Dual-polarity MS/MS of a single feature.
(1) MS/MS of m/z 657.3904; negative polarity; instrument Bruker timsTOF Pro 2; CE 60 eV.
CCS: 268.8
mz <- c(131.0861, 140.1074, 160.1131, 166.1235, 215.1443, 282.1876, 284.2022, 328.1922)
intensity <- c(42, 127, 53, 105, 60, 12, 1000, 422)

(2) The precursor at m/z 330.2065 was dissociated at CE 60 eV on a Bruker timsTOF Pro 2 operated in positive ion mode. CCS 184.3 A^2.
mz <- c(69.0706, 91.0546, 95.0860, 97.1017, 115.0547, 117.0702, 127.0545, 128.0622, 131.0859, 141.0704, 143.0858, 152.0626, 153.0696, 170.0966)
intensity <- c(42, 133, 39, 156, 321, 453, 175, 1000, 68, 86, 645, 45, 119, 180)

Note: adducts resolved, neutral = 329.1988 from 657.3904 as [2M-H]-; 329.1992 from 330.2065 as [M+H]+.
formula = C20H27NO3
fragments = from the [2M-H]- precursor, 328.1922 C20H26NO3-, 284.2022 C19H26NO-, 166.1235 C10H16NO-, 160.1131 C11H14N-, 140.1074 C8H14NO-
name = 2-[1-(3-methylcyclohexanecarbonyl)piperidin-4-yl]benzoic acid
smiles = CC1CCCC(C(=O)N2CCC(c3ccccc3C(=O)O)CC2)C1
